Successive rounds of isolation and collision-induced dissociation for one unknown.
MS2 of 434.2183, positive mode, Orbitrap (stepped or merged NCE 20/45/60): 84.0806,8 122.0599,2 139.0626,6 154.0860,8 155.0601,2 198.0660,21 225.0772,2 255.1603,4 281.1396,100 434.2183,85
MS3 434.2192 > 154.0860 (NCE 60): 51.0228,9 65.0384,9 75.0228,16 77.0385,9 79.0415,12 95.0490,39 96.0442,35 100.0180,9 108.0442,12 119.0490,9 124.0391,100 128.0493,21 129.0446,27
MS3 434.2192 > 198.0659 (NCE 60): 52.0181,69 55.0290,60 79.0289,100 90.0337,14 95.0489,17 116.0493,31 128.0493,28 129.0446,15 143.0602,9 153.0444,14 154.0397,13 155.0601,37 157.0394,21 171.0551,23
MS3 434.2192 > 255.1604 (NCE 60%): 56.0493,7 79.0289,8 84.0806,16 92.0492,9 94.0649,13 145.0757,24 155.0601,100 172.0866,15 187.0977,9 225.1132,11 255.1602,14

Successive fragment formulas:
C24H28N5O3+ -(C16H16N4O)-> C8H12NO2+
C24H28N5O3+ -(C13H20N2O2)-> C11H8N3O+
C24H28N5O3+ -(C9H9NO3)-> C15H19N4+
Adduct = [M+H]+
Formula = C24H27N5O3
Smiles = COc1ccc(NC(=O)Nc2cccc(-c3ccc(N4CCCCC4)nn3)c2)c(OC)c1
Name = 3-(2,4-DIMETHOXYPHENYL)-1-{3-[6-(PIPERIDIN-1-YL)PYRIDAZIN-3-YL]PHENYL}UREA
